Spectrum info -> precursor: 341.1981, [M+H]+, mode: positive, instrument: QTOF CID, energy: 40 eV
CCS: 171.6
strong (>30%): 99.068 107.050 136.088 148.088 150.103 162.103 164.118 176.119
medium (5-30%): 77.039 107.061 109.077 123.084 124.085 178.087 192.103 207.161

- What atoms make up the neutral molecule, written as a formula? C19H24N4O2
- Assigned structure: Cc1cnc(C)c(N2CCCN(C(=O)COc3ccccc3)CC2)n1
